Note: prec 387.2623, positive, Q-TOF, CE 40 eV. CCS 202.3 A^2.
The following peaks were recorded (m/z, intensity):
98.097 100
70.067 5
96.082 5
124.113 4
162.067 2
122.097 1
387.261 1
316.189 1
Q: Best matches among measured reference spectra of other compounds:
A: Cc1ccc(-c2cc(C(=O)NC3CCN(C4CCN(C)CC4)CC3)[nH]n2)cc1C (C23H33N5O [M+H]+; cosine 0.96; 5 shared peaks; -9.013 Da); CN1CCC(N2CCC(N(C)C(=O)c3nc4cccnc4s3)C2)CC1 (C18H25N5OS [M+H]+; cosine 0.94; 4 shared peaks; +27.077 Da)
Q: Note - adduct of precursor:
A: [M+H]+
Q: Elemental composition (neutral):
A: C19H30N8O
Q: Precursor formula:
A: C19H31N8O+
Q: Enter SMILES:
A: Cc1c(C(=O)NC2CCN(C3CCN(C)CC3)CC2)nnn1-c1ccn(C)n1
